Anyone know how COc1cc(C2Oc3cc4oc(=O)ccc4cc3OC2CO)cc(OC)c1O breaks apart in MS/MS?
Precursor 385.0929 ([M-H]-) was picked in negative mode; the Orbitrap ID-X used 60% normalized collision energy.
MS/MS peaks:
major (30-100%)	104.0262 [C7H4O-] / 148.0159 [C8H4O3-] / 176.0108 [C9H4O4-] / 177.0185 [C9H5O4-]
moderate (5-30%)	105.0340 [C7H5O-] / 120.0210 [C7H4O2-] / 133.0289 [C8H5O2-]
minor (0-5%)	89.0391 [C7H5-] / 149.0237 [C8H5O3-]
